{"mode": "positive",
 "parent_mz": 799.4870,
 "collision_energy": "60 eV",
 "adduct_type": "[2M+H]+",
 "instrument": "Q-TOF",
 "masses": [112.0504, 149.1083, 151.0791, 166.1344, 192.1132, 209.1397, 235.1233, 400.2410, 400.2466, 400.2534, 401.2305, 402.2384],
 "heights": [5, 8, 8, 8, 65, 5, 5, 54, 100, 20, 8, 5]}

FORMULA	C20H29N7O2
SMILES	CN(C)c1ccc(CCNC(=O)N2CCC(C3CC3)C2c2n[nH]c(=O)n2C)cn1
